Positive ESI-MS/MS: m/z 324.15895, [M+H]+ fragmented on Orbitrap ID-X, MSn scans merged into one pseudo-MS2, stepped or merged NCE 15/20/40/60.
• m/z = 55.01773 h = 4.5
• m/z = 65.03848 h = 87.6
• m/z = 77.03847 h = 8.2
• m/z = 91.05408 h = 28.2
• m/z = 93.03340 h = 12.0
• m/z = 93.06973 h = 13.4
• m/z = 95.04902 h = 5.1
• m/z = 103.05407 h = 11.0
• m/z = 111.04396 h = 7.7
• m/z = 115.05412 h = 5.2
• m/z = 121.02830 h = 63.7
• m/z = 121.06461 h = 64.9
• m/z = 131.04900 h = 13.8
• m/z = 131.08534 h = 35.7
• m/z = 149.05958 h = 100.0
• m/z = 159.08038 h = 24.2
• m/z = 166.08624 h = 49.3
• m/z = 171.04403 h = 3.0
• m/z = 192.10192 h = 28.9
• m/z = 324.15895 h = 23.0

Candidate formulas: C8H21F4N7S (+0.5 ppm), C20H21NO3 (-1.5 ppm), C11H23FN5O3P (-1.8 ppm), C14H27Cl2N3O (-4.5 ppm); 19 CHNOPSFCl formulas within 5 ppm. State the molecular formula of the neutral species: C20H21NO3. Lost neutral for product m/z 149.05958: C11H13NO. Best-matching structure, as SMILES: CCOc1ccccc1C(=O)NC(C)Cc1cc2ccccc2o1.
